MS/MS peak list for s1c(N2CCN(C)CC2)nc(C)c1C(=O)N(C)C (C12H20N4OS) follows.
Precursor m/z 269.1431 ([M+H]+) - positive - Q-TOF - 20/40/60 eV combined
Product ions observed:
high (over 30%)	269.143 [C12H21N4OS+]
mid (5 to 30%)	84.081 [C5H10N+], 86.006, 139.033 [C6H7N2S+], 143.064 [C6H11N2S+], 167.028 [C7H7N2OS+], 212.085 [C9H14N3OS+], 224.085 [C10H14N3OS+]
CCS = 164.6
